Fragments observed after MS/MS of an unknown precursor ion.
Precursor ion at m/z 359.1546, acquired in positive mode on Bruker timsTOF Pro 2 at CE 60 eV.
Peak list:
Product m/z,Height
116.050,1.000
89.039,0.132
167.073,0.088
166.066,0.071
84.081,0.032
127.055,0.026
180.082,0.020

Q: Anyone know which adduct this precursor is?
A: [M+H]+
Q: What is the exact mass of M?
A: 358.1463
Q: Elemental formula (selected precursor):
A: C18H23N4O2S+
Q: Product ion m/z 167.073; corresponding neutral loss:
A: C6H14N3O2S
Q: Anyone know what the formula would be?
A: C18H22N4O2S
Q: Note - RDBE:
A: 10
Q: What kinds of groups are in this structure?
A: nitrile, sulfonamide, benzene ring, piperidine, pyrazole
Q: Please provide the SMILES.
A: C1CCCCN1S(=O)(=O)c1c(C)nn(Cc2ccccc2C#N)c1C
